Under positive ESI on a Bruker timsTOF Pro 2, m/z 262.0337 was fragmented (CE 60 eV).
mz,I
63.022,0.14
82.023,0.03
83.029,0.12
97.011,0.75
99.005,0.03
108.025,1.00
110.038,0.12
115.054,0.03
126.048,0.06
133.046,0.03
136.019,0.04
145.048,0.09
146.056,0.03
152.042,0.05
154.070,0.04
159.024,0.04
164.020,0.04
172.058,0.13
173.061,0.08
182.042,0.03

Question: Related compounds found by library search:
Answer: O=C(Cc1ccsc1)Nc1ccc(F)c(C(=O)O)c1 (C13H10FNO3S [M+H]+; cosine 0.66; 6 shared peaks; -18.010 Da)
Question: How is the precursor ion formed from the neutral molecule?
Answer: [M+H-CH3OH]+
Question: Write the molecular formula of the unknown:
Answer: C14H12FNO3S
Question: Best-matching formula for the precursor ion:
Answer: C13H9FNO2S+
Question: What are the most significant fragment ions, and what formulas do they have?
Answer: 136.019 C7H3FNO+, 126.048 C7H7FO+, 108.025 C6H3FN+, 97.011 C5H5S+
Question: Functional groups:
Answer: ester; amide; methoxy; benzene ring; thiophene; aryl fluoride
Question: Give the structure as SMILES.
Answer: COC(=O)c1ccc(F)c(NC(=O)Cc2cccs2)c1
